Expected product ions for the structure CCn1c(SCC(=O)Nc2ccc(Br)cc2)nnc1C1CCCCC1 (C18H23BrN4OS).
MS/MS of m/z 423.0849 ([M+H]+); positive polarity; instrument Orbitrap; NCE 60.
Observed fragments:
30-100%:
196.0899 [C9H14N3S+] / 137.1068 / 83.0851 [C6H11+] / 252.1162 [C12H18N3OS+]
5-30%:
227.0629 / 67.0538 [C5H7+] / 95.0851 / 212.1218 [C10H18N3S+] / 55.0175 / 167.0632 [C8H11N2S+] / 226.0560 / 110.0961
